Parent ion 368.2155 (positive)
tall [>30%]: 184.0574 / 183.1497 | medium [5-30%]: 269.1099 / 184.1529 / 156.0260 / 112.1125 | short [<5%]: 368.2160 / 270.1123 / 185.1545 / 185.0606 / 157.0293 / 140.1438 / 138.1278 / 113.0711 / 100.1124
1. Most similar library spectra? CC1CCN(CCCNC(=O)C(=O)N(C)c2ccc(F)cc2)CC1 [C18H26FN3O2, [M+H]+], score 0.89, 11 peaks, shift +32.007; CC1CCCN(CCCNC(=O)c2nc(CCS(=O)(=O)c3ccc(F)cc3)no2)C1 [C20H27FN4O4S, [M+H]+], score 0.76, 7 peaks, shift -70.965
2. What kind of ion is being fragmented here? [M+H]+
3. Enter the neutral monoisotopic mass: 367.2071
4. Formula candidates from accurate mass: C21H31ClFNO (+1.1 ppm), C19H27F2N3O2 (+3.0 ppm), C22H26FN3O (+6.1 ppm), C16H31F2N3O2S (-6.2 ppm); 36 CHNOPSFCl formulas within 10 ppm
5. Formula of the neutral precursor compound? C19H27F2N3O2
6. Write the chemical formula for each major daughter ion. 269.1099 C13H15F2N2O2+; 184.0574 C9H8F2NO+; 183.1497 C10H19N2O+; 156.0260 C7H4F2NO+; 112.1125 C7H14N+
7. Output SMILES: CCN(C(=O)C(=O)NCCCN1CCC(C)CC1)c1ccc(F)c(F)c1
8. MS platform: Bruker timsTOF Pro 2
9. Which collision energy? 40 eV
10. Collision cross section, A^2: 180.9
